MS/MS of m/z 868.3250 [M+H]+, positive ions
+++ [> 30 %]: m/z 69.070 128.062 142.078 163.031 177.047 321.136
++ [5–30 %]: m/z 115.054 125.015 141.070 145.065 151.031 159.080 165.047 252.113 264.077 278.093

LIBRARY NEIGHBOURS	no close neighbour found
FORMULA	C45H50ClN7O7S
SMILES	c12cc[nH]c1ncc(Oc1cc(N3CCN(CC4=C(c5ccc(Cl)cc5)CC(C)(C)CC4)CC3)ccc1C(=O)NS(=O)(=O)c1ccc(NCC3CCOCC3)c([N+](=O)[O-])c1)c2
NAME	Venetoclax
INSTRUMENT	Orbitrap ID-X
COLLISION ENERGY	NCE 60
